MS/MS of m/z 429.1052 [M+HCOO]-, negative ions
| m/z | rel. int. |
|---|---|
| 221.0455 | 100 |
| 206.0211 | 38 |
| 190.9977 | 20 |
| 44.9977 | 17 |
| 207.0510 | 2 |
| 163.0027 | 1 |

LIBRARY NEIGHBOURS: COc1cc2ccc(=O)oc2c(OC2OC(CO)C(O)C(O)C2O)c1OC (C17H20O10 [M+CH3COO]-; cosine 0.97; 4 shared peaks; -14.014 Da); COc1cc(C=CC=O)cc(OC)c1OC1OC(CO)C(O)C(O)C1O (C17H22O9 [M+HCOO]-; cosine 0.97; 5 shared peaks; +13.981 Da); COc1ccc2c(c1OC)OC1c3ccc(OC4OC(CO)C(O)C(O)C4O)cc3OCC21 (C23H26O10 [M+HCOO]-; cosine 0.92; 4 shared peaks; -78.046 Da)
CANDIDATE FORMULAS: C15H20ClF3N2O4 (+1.6 ppm), C26H18ClF (-2.9 ppm), C17H11F3N8 (+2.9 ppm), C17H20O10 (+3.5 ppm), C11H13FN10O5 (+4.0 ppm); 77 CHNOPSFCl formulas within 5 ppm
FORMULA: C17H20O10
RDBE: 8
CLASS: Coumarin glycosides
SMILES: COc1cc2ccc(=O)oc2c(OC)c1OC1OC(CO)C(O)C(O)C1O
NAME: Calycanthoside
REPORTED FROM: Eleutherococcus senticosus, Salsola laricifolia and others
INSTRUMENT: Orbitrap ID-X
COLLISION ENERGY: stepped or merged NCE 15/20/60
